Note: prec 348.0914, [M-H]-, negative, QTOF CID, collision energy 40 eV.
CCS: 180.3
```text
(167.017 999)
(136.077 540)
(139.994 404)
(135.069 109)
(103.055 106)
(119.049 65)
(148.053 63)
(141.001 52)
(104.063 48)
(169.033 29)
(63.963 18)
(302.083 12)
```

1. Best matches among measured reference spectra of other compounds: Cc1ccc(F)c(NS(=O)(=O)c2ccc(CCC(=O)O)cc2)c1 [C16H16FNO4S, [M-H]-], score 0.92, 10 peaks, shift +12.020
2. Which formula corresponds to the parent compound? C17H19NO5S
3. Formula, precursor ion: C17H18NO5S-
4. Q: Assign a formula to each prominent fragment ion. 167.017 C8H7O2S-; 148.053 C9H8O2-; 141.001 C6H5O2S-; 139.994 C6H4O2S-; 136.077 C8H10NO-; 135.069 C8H9NO-; 119.049 C8H7O-; 103.055 C8H7-
5. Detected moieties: carboxylic acid, methoxy, aniline nitrogen, sulfonamide, benzene ring
6. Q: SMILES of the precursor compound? c1(CCC(=O)O)ccc(S(=O)(=O)Nc2cccc(COC)c2)cc1
